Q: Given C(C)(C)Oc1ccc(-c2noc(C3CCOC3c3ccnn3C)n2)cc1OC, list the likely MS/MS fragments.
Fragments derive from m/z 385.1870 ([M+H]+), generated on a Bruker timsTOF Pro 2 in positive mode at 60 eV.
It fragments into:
#1 163.050;100 (C8H7N2O2+)
#2 109.040;33 (C5H5N2O+)
#3 111.045;26
#4 69.034;22 (C4H5O+)
#5 95.061;22 (C5H7N2+)
#6 123.056;22 (C6H7N2O+)
#7 133.040;20 (C7H5N2O+)
#8 124.061;12
#9 83.061;12 (C4H7N2+)
#10 105.045;11 (C6H5N2+)
#11 109.077;11 (C6H9N2+)
#12 151.087;10 (C8H11N2O+)
#13 161.035;10 (C8H5N2O2+)
#14 96.045;9 (C5H6NO+)
#15 96.068;9 (C5H8N2+)
